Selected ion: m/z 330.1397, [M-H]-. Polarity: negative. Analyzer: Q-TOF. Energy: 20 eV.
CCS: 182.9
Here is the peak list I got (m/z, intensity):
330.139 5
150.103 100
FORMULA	C16H21N5OS
FRAGMENTS	150.103 C8H12N3-
SMILES	O=C(Nc1nc(C2CCC2)cs1)N1CCC(c2ncc[nH]2)CC1
